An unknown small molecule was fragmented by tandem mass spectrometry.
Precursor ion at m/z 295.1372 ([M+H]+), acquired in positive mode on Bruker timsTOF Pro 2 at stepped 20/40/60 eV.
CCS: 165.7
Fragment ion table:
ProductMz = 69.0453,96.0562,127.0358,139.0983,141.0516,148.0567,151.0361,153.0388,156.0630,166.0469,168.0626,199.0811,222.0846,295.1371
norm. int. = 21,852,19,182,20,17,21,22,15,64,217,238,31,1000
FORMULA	C14H16F2N4O
SMILES	Cn1ncc(CN2CCOC(c3ccc(F)cc3F)C2)n1
